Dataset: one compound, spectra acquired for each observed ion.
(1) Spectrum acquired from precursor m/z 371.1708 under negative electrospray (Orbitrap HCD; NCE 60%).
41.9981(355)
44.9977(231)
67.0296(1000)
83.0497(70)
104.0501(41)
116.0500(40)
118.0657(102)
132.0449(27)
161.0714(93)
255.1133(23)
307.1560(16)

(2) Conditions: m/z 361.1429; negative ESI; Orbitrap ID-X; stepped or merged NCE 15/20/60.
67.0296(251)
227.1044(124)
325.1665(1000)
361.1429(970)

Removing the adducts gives 326.1726 from 371.1708 as [M+HCOO]-; 326.1735 from 361.1429 as [M+Cl]-.
formula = C18H22N4O2
fragments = from the [M+Cl]- precursor, 325.1665 C18H21N4O2-, 67.0296 C3H3N2-
smiles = O=C(NC1CC(Cn2cccn2)CC1O)c1ccnc2c1CCC2
